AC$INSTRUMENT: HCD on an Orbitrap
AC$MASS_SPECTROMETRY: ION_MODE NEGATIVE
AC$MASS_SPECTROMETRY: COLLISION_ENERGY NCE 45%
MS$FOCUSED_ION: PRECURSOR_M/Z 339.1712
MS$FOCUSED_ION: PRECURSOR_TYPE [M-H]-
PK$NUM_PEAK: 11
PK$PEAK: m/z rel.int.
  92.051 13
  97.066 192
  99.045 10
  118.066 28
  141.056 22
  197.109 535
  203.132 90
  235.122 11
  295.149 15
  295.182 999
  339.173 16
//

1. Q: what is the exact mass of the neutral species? 340.1787
2. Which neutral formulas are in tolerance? C10H22F2N8O3 (+0.5 ppm), C20H24N2O3 (-0.6 ppm), C16H28F3O2P (+1.7 ppm), C14H30Cl2N4O (-3.5 ppm); 19 CHNOPSFCl formulas within 5 ppm
3. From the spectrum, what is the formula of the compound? C20H24N2O3
4. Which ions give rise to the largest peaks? 295.182 C19H23N2O-; 203.132 C13H17NO-; 197.109 C13H13N2-; 97.066 C6H9O-
5. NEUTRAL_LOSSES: CO2 (carbon dioxide) to 295.182
6. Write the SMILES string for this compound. CC(C)(CC(=O)O)CC(=O)Nc1cccc(CCc2ccncc2)c1
